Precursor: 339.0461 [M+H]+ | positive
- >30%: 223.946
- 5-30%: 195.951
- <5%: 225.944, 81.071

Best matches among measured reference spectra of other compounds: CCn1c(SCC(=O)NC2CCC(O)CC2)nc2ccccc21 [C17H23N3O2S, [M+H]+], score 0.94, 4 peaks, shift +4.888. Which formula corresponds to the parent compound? C13H15BrN4O2. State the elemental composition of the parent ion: C13H16BrN4O2+. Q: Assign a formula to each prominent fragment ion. 223.946 C7H3BrN3O+, 195.951 C6H3BrN3+. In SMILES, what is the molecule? CC1(C)OCCC1NC(=O)c1cnn2cc(Br)cnc12. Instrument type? Bruker timsTOF Pro 2. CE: 40 eV. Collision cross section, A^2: 166.8.
